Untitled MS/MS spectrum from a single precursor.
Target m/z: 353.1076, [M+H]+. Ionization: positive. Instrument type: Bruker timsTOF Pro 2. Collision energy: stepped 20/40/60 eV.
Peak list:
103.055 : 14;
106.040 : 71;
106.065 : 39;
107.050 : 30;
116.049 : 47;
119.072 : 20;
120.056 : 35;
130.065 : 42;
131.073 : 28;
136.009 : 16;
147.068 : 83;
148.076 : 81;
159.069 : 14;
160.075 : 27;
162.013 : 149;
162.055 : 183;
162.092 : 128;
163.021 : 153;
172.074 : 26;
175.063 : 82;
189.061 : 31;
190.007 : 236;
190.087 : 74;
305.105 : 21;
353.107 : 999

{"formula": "C18H16N4O2S", "rdbe": "13", "smiles": "COc1cccc2c1N(C(=O)c1cnc(-c3ncccn3)s1)CCC2"}
